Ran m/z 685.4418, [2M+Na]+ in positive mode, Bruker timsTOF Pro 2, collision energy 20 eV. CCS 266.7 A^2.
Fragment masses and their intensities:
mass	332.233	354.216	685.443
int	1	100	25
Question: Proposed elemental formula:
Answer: C19H29N3O2
Question: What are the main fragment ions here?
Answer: 354.216 C19H29N3NaO2+
Question: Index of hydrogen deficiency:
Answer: 7
